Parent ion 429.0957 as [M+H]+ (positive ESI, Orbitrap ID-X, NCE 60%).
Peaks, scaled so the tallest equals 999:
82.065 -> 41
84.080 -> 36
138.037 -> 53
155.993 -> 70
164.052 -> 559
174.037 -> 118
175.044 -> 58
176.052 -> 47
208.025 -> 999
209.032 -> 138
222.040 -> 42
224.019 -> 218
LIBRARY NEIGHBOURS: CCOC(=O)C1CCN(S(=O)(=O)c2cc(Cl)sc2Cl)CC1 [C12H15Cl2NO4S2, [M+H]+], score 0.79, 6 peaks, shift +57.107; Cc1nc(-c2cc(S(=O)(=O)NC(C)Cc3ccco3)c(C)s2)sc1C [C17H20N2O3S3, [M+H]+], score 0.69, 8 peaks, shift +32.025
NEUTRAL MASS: 428.0898
FORMULA: C18H24N2O4S3
FRAGMENTS: 224.019 C10H10NOS2+; 209.032 C10H11NS2+; 208.025 C10H10NS2+; 155.993 C6H6NS2+; 84.080 C5H10N+; 82.065 C5H8N+
DIAGNOSTIC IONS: 84.080 = tetrahydropyridinium (piperidine type)
GROUPS: ester; sulfonamide; piperidine; thiophene; thiazole
SMILES: CCOC(=O)C1CCCN(S(=O)(=O)c2cc(-c3nc(C)c(C)s3)sc2C)C1
NAME: ETHYL 1-{[5-(4,5-DIMETHYL-1,3-THIAZOL-2-YL)-2-METHYLTHIOPHEN-3-YL]SULFONYL}PIPERIDINE-3-CARBOXYLATE
